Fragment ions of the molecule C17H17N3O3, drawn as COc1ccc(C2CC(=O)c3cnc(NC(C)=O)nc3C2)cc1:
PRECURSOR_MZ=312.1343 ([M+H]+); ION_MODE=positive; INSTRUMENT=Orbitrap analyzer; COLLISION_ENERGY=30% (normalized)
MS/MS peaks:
119.0487=6.2 = C8H7O+
136.0501=20.2 = C6H6N3O+
178.0607=2.4 = C8H8N3O2+
270.1235=100.0 = C15H16N3O2+
312.1342=15.1 = C17H18N3O3+
